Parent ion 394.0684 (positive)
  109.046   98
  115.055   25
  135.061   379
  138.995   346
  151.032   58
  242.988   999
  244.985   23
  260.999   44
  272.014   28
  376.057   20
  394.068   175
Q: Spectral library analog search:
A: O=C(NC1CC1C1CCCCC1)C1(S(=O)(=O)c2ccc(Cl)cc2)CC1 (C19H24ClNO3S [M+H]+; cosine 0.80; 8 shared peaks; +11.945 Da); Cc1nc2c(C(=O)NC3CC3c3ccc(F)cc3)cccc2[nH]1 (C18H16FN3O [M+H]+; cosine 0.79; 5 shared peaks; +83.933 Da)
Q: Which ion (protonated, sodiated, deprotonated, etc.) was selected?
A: [M+H]+
Q: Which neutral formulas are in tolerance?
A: C28H11NS (-0.2 ppm), C19H17ClFNO3S (+2.4 ppm), C13H17Cl2F4N3O2 (-5.8 ppm), C21H5F2N7 (+9.3 ppm), C11H18ClF2N3O6S (+9.8 ppm); 190 CHNOPSFCl formulas within 10 ppm
Q: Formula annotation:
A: C19H17ClFNO3S
Q: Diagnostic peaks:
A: 109.046 = fluorobenzyl
Q: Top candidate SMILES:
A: O=C(NC1CC1c1ccc(F)cc1)C1(S(=O)(=O)c2ccc(Cl)cc2)CC1
Q: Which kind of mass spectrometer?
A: Bruker timsTOF Pro 2
Q: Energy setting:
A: 20 eV
Q: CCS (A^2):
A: 192.5
